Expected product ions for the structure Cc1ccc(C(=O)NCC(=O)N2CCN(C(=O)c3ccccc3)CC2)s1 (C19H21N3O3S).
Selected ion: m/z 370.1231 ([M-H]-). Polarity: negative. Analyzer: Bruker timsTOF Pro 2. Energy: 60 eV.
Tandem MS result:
136.0228  14 / 125.0356  37 / 121.0010  11 / 120.9983  8 / 120.0451  13 / 97.0129  100 / 83.0271  11 / 83.0246  18
